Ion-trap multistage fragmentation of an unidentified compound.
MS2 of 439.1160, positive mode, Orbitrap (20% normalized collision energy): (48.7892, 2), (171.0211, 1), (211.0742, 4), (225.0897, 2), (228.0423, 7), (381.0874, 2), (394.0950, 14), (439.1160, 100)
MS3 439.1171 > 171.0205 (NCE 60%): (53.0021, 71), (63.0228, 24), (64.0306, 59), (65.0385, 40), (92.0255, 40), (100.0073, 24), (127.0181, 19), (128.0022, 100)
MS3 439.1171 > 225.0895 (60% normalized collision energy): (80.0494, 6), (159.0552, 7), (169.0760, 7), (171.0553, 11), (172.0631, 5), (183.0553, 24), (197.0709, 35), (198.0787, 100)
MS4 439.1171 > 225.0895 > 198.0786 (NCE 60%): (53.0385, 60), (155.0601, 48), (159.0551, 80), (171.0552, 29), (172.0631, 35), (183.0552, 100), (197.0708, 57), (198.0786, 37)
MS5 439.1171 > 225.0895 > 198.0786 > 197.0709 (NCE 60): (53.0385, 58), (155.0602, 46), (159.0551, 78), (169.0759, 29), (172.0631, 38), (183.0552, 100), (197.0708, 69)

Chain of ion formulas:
C22H20ClN4O4+ -(C14H12N4O2)-> C8H8ClO2+
ADDUCT: [M+H]+
FORMULA: C22H19ClN4O4
SMILES: COc1cc(CNc2cccc(-c3nc4ncccc4o3)c2)cc(Cl)c1OCC(N)=O
